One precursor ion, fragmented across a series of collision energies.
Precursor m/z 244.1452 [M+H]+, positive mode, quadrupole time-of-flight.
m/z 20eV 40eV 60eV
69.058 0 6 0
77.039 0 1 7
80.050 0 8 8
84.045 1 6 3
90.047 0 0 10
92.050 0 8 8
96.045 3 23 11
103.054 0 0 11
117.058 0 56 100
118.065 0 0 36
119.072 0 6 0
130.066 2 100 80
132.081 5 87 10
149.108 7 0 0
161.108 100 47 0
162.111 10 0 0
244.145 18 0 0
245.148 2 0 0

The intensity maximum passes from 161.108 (C10H13N2+) at low energy to 117.058 (C8H7N+) at high energy.
1. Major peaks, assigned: 161.108 C10H13N2+; 132.081 C9H10N+; 130.066 C9H8N+; 118.065 C8H8N+; 117.058 C8H7N+; 103.054 C8H7+; 96.045 C5H6NO+; 90.047 C7H6+
2. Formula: C14H17N3O
3. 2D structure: Cc1cnc(CN2CCCC2c2cccnc2)o1
